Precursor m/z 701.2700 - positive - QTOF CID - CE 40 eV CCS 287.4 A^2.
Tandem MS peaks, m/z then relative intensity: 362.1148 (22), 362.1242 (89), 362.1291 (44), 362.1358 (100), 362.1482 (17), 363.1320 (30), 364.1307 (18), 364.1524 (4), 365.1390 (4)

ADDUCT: [2M+Na]+
FORMULA: C19H21N3OS
